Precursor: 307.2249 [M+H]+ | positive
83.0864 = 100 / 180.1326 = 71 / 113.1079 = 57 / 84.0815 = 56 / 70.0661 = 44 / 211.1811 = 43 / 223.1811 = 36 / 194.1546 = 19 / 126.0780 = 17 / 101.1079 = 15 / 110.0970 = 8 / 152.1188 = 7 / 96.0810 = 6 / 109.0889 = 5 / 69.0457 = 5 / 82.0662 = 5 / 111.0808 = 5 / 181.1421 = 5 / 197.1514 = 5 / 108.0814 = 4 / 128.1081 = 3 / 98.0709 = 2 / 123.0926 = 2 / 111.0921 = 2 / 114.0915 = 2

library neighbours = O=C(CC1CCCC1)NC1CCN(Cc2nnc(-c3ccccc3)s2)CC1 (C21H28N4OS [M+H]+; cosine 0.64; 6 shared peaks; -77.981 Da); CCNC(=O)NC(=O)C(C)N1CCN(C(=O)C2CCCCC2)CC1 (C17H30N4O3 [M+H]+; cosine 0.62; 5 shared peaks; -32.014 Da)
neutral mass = 306.2168
candidate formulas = C15H26N6O (+2.7 ppm), C13H31N4O2P (-2.7 ppm), C15H34N2S2 (+4.2 ppm), C20H28F2 (+5.6 ppm); 13 CHNOPSFCl formulas within 10 ppm
formula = C15H26N6O
diagnostic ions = 84.0815 = tetrahydropyridinium (piperidine type)
smiles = Cn1nnc(CN2CCC(NC(=O)C3CCCCC3)CC2)n1
instrument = Bruker timsTOF Pro 2
collision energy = 40 eV
